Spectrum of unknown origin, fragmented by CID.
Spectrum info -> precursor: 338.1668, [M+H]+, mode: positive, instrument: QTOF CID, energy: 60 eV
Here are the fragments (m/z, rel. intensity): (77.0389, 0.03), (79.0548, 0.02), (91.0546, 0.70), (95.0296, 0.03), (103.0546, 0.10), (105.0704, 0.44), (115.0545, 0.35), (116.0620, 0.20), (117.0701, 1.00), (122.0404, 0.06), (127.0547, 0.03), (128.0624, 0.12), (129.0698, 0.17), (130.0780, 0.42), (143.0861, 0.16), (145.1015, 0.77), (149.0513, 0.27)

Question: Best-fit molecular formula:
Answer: C20H20FN3O
Question: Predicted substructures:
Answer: amide, benzene ring, imidazole, aryl fluoride
Question: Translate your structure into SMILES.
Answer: CC1(C(=O)NCc2nc3cc(F)ccc3[nH]2)CCc2ccccc2C1
Question: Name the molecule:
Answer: N-[(5-fluoro-1H-1,3-benzodiazol-2-yl)methyl]-2-methyl-1,2,3,4-tetrahydronaphthalene-2-carboxamide
